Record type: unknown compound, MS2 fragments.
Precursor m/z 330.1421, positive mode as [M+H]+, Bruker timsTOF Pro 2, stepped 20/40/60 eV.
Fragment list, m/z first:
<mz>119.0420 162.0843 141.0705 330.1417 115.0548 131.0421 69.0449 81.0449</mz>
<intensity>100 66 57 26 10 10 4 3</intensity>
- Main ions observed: 162.0843 C6H10F2N3+; 131.0421 C5H5F2N2+; 119.0420 C4H5F2N2+
- Provide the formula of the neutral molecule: C18H17F2N3O
- Can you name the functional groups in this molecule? amide; benzene ring; imidazole
- In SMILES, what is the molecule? CN(Cc1nccn1C(F)F)C(=O)Cc1ccc2ccccc2c1
- Best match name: N-{[1-(difluoromethyl)-1H-imidazol-2-yl]methyl}-N-methyl-2-(naphthalen-2-yl)acetamide
